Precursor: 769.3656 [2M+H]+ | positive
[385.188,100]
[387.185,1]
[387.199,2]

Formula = C20H24N4O4
Instrument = Bruker timsTOF Pro 2
Collision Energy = 20 eV
Ccs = 271.7
